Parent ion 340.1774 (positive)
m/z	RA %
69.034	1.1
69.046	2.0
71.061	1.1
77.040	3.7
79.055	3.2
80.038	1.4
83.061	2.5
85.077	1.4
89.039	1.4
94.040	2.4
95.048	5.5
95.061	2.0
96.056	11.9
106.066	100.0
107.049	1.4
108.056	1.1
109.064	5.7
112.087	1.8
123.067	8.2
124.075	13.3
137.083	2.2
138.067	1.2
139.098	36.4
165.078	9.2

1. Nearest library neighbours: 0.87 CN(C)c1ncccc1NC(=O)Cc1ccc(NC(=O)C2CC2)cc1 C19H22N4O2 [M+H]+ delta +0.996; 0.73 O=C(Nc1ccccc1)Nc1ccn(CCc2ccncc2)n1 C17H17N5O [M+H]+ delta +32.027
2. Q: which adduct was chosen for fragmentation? [M+H]+
3. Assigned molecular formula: C18H21N5O2
4. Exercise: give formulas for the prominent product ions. 165.078 C7H9N4O+; 139.098 C6H11N4+; 123.067 C5H7N4+; 106.066 C7H8N+; 96.056 C4H6N3+
5. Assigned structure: CN(C)c1ncncc1NC(=O)Cc1ccc(NC(=O)C2CC2)cc1
6. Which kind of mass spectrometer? Bruker timsTOF Pro 2
7. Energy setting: 60 eV
8. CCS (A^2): 178.0
